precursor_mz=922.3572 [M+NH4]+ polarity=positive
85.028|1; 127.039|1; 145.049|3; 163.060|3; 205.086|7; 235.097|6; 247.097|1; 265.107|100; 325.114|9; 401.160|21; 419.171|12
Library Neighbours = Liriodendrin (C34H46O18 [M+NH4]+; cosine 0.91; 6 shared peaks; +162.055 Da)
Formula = C40H56O23
Precursor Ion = C40H60NO23+
Groups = alcohol; methoxy; glycoside; benzene ring
Smiles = COc1cc(C2OCC3C(c4cc(OC)c(OC5OC(COC6OC(CO)C(O)C(O)C6O)C(O)C(O)C5O)c(OC)c4)OCC23)cc(OC)c1OC1OC(CO)C(O)C(O)C1O
Instrument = Orbitrap ID-X
Collision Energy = NCE 15
